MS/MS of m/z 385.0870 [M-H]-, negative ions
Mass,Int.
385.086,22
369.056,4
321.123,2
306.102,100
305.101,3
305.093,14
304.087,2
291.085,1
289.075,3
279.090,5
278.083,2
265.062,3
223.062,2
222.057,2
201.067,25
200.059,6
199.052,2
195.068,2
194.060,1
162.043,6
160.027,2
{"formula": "C19H18N2O5S", "rdbe": "12", "smiles": "COc1ccc(S(=O)(=O)Nc2cccc3c2C(=O)N(C2CC2)C3=O)c(C)c1", "instrument": "Bruker timsTOF Pro 2", "collision_energy": "40 eV", "ccs": "191.6"}
